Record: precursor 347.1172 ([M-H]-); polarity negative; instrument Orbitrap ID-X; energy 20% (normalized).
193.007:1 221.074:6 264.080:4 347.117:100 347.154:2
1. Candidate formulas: C12H24F3N2O2PS (-1.0 ppm), C18H21ClN2O3 (+1.2 ppm), C16H17FN4O4 (+3.1 ppm), C16H20N4O3S (-3.3 ppm); 43 CHNOPSFCl formulas within 5 ppm
2. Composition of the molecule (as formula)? C16H20N4O3S
3. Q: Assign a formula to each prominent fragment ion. 264.080 C12H14N3O2S-, 221.074 C11H13N2OS-
4. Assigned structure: Cc1cc(C(=O)Nc2sc3c(c2C(N)=O)CCN(C(C)C)C3)no1
